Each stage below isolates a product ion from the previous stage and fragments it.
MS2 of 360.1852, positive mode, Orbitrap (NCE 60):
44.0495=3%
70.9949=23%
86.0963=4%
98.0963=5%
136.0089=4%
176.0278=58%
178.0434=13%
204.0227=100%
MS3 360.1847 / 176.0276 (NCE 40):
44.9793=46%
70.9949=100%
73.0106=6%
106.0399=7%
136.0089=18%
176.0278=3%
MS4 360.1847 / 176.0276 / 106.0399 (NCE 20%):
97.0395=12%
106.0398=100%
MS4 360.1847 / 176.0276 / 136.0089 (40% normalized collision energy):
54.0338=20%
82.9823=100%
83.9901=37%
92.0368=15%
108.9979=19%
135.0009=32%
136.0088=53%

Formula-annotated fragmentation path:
C18H26N5OS+, minus C10H20N2O gives C8H6N3S+, minus C2H2N gives C6H4N2S+
{"adduct": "[M+H]+", "formula": "C18H25N5OS", "smiles": "Cc1nc(-c2ncccn2)sc1C(=O)NCC1CCCN(C(C)C)C1"}
